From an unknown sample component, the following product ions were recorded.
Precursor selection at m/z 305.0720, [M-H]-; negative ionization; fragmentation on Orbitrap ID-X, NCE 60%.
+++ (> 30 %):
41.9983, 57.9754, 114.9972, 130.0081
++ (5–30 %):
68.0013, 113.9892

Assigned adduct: [M-H]-. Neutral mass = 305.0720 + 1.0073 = 306.0793 Da.
My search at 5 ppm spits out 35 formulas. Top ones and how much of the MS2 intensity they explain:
C8H17F3N4OS2 -1.0 ppm, 100%
C10H15FN4O4S -1.7 ppm, 100%
C13H14N4O3S +2.0 ppm, 100%
Rather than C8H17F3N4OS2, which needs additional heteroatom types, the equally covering C13H14N4O3S is selected (+2.0 ppm, RDBE 9).
Observed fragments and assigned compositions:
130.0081 C3H4N3OS-, loss of C10H9NO2
114.9972 C3H3N2OS-, loss of C10H10N2O2
113.9892 C3H2N2OS-, loss of C10H11N2O2
57.9754 CNS-, loss of C12H13N3O3
41.9983 CNO-, loss of C12H13N3O2S; cyanate
Spectrum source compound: CNC(=O)NC(=O)CSc1nnc(Cc2ccccc2)o1, C13H14N4O3S.
